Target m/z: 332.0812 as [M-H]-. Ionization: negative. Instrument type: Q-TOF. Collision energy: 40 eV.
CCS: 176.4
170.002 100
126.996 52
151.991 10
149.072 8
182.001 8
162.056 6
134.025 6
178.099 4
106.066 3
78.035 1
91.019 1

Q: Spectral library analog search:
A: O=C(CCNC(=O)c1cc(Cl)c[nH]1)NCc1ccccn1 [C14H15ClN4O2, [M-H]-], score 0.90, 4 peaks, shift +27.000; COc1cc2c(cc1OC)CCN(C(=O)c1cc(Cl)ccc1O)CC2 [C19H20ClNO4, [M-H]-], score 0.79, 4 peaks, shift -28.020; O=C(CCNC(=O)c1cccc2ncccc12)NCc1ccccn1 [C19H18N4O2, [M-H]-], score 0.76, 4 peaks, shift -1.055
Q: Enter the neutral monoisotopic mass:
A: 333.0880
Q: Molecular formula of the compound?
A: C16H16ClN3O3
Q: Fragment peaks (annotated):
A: 170.002 C7H5ClNO2-; 151.991 C7H3ClNO-; 126.996 C6H4ClO-
Q: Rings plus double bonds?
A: 10
Q: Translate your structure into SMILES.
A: O=C(CCNC(=O)c1ccc(O)c(Cl)c1)NCc1cccnc1
Q: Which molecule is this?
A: 3-[(3-chloro-4-hydroxyphenyl)formamido]-N-[(pyridin-3-yl)methyl]propanamide
